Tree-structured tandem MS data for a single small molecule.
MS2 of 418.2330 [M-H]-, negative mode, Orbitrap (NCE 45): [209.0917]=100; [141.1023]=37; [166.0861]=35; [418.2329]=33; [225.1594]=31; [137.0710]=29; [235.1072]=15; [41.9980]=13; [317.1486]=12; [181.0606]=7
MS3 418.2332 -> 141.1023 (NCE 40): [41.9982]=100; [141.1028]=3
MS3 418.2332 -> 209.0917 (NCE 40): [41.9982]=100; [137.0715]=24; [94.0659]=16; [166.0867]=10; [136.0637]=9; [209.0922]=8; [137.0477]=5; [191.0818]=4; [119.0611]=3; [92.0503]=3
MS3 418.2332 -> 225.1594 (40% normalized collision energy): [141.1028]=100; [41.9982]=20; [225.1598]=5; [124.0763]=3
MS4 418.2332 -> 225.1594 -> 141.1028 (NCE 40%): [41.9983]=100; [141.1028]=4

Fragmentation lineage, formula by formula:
C22H32N3O5- -(C15H19NO4)-> C7H13N2O-
C22H32N3O5- -(C12H19NO2)-> C10H13N2O3-
C22H32N3O5- -(C10H11NO3)-> C12H21N2O2- -(C5H8O)-> C7H13N2O-
Q: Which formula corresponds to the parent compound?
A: C22H33N3O5
Q: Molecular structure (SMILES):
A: c1(C(=O)N2CCC(CC(=O)NCC3CCCO3)CC2)[nH]c(C)c(C(=O)OCC)c1C
